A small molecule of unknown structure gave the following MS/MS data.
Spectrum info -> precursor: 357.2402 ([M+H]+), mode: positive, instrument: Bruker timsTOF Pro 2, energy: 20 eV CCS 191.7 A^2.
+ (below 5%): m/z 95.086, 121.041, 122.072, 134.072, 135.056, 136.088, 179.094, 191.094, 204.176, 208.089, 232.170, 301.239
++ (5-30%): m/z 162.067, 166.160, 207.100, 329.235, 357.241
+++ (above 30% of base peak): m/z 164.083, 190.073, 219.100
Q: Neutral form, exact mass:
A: 356.2325
Q: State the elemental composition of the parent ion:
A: C19H29N6O+
Q: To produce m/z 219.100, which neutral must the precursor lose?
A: C10H18
Q: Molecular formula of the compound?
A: C19H28N6O
Q: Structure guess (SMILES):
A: Cc1c(C(=O)N2CC3(CCCCC3)C2C(C)C)nnn1-c1ccn(C)n1
Q: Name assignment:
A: 2-[5-methyl-1-(1-methyl-1H-pyrazol-3-yl)-1H-1,2,3-triazole-4-carbonyl]-1-(propan-2-yl)-2-azaspiro[3.5]nonane
